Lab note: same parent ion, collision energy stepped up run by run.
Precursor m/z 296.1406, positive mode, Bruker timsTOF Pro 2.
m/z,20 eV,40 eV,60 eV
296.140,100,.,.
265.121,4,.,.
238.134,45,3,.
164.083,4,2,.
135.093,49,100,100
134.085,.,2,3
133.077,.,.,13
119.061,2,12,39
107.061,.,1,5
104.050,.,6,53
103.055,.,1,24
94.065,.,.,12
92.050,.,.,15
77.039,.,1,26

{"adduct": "[M+H]+", "fragments": "238.134 C15H16N3+; 119.061 C7H7N2+; 104.050 C7H6N+; 103.055 C8H7+; 77.039 C6H5+", "formula": "C17H17N3O2", "name": "2-cyclopropyl-N-(3-phenyloxetan-3-yl)pyrimidine-4-carboxamide", "smiles": "n1ccc(C(=O)NC2(c3ccccc3)COC2)nc1C1CC1"}
